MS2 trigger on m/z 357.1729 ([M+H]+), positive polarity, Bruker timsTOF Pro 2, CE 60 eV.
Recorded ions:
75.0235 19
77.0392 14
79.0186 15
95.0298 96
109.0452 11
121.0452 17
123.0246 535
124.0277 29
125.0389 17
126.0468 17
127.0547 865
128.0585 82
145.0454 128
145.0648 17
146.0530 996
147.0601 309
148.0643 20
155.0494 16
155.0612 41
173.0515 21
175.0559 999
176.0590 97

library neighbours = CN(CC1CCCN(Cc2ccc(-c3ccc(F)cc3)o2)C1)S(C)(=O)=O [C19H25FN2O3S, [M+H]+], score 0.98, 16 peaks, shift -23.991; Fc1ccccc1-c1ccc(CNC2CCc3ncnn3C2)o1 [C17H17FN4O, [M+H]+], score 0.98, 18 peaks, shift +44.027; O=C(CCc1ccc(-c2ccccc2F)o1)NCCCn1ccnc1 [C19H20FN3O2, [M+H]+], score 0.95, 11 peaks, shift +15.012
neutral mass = 356.1649
formula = C19H21FN4O2
precursor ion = C19H22FN4O2+
fragments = 175.0559 C11H8FO+; 146.0530 C10H7F+; 127.0547 C10H7+
smiles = COC1CN(Cc2ccc(-c3ccccc3F)o2)CC1c1cn(C)nn1
